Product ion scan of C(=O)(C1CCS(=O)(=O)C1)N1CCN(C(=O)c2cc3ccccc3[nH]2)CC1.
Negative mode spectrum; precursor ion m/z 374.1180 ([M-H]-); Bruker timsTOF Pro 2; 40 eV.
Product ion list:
Product m/z    int            assignment
============================================
90.9863        12             C2H3O2S-
116.0500       66             C8H6N-
141.0448       2              C9H5N2-
142.0654       5
159.0565       10             C9H7N2O-
185.0716       100            C11H9N2O-
196.0764       17
210.1032       10             C13H12N3-
211.0878       3              C13H11N2O-
228.1137       22             C13H14N3O-
308.1409       39             C18H18N3O2-
310.1570       8              C18H20N3O2-
Collision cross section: 191.0
